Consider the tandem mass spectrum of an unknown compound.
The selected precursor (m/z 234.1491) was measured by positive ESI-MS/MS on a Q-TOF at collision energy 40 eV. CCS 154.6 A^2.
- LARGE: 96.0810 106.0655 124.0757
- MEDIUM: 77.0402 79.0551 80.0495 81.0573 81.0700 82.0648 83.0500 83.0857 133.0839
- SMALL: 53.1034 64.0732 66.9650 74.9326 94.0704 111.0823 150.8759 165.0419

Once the [M+H-CH3OH]+ adduct is accounted for, M = 234.1491 + 31.0189 = 265.1680 Da.
Filtering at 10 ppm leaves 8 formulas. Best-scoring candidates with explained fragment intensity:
C15H23NO3 +0.9 ppm, 96%
C8H23N7OS -1.7 ppm, 82%
C12H24FNO4 -3.4 ppm, 53%
C9H24N5O2P +4.8 ppm, 81%
C8H20FN7O2 +6.7 ppm, 89%
Since C15H23NO3 explains more fragment intensity than any rival, it was chosen (+0.9 ppm, RDBE 5).
The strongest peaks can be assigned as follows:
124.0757 C7H10NO+, loss of C7H10O
106.0655 C7H8N+, loss of C7H12O2
96.0810 C6H10N+, loss of C8H10O2
83.0500 C5H7O+, loss of C9H13NO
82.0648 C5H8N+, loss of C9H12O2
79.0551 C6H7+, loss of C8H13NO2
77.0402 C6H5+, loss of C8H15NO2
The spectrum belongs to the C15H23NO3 compound o1c(C)ccc1C(COC)NC(=O)CC1CCCC1.
